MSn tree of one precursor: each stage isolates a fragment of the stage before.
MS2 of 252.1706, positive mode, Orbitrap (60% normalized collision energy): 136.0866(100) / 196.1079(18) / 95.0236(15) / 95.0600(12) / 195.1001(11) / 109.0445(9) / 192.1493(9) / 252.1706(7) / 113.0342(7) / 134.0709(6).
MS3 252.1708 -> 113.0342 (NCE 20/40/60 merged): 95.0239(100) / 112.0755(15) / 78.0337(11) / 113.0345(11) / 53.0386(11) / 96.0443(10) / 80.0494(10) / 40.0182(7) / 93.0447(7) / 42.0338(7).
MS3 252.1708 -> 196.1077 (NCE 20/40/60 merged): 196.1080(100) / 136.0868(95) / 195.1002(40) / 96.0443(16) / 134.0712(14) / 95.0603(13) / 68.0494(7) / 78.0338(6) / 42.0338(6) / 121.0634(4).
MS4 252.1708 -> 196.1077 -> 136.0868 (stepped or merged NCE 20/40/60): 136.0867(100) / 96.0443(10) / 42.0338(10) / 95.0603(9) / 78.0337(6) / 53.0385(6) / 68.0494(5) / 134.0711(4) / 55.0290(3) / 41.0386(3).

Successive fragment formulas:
C13H22N3O2+ -(C4H8)-> C9H14N3O2+ -(C2H4O2)-> C7H10N3+
How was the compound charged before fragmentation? [M+H]+
Formula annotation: C13H21N3O2
Proposed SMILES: COC(=O)C1CCn2c(nnc2CC(C)(C)C)C1
